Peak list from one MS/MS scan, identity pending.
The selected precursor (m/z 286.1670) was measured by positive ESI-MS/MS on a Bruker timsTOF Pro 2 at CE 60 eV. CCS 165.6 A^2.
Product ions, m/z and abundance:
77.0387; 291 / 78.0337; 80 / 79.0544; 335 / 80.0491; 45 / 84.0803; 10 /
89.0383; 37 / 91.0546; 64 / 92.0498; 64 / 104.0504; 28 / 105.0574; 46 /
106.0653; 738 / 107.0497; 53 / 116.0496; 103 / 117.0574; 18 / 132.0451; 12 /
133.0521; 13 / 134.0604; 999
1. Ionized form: [M+H]+
2. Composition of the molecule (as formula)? C15H19N5O
3. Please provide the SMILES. NC(=O)c1cccc(CN2CCCCC2c2nc[nH]n2)c1
